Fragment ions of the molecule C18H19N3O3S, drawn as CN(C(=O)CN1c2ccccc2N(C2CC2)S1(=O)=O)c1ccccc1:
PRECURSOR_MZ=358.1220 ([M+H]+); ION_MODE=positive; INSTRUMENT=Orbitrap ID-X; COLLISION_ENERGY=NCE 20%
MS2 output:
1) 120.081,3.7 (C8H10N+)
2) 131.060,3.7 (C8H7N2+)
3) 136.076,3.6 (C8H10NO+)
4) 159.092,100.0 (C10H11N2+)
5) 187.087,9.6 (C11H11N2O+)
6) 266.129,82.8 (C16H16N3O+)
7) 294.160,12.5 (C18H20N3O+)
8) 358.122,4.1 (C18H20N3O3S+)
